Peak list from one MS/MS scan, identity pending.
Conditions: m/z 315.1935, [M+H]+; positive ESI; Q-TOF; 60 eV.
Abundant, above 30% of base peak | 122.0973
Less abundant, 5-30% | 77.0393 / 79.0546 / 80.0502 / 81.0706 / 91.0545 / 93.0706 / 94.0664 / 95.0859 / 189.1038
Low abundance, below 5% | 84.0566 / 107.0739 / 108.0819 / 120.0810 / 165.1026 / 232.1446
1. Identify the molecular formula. C16H22N6O
2. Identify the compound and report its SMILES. Cn1nncc1CN1CC2CCCC2(c2nnc(C3CC3)o2)C1
